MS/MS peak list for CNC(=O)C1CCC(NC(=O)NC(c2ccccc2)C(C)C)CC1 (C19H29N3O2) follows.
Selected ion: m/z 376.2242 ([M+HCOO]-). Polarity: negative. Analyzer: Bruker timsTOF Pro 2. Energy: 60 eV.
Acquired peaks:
62.019 2
124.076 86
147.052 2
155.119 100
198.090 11
